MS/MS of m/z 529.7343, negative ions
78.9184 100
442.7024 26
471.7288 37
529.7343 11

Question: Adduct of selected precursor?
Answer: [M-H]-
Question: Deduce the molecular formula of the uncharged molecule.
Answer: C11H9Br4N3O2
Question: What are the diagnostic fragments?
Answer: 78.9184 = bromide
Question: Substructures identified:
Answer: carboxylic acid, benzene ring, imidazole, aryl bromide
Question: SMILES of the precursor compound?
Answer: CN(C)c1nc2c(Br)c(Br)c(Br)c(Br)c2n1CC(=O)O
Question: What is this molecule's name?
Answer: TMCB
Question: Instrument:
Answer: Orbitrap ID-X
Question: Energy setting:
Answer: NCE 15/20/60 merged
